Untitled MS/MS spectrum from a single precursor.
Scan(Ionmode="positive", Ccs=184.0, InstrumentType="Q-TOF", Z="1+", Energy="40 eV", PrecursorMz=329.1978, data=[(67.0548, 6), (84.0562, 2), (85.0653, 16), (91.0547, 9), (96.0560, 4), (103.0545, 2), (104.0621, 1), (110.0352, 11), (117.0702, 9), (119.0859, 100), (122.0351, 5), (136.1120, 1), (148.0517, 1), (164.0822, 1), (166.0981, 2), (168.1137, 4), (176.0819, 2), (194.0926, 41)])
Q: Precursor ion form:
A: [M+H]+
Q: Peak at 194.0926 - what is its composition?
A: C9H12N3O2+
Q: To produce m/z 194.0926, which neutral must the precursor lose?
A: C9H13N
Q: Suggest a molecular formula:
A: C18H24N4O2
Q: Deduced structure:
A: Cc1cccc(CCNC(=O)Nc2cnn(CC3CCCO3)c2)c1
